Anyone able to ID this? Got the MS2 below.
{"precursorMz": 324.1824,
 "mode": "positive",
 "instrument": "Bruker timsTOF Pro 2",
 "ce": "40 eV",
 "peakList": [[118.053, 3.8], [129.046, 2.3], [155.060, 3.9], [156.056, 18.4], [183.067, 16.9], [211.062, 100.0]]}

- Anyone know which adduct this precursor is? [M+H]+
- Which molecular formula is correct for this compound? C18H21N5O
- SMILES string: CC(C)C1CCCN1C(=O)c1ccc(-n2ncc(C#N)c2N)cc1
- Identify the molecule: 5-amino-1-{4-[2-(propan-2-yl)pyrrolidine-1-carbonyl]phenyl}-1H-pyrazole-4-carbonitrile
